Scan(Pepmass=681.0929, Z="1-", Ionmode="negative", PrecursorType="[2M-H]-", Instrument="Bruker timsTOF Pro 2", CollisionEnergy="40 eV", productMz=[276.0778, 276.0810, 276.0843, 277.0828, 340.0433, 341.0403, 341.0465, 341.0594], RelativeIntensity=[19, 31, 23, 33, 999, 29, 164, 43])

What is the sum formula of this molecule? C13H15N3O4S2. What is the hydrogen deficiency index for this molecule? 8. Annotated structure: CC1CC(NC(=O)c2cc(O)n(C)n2)c2ccsc2S1(=O)=O.
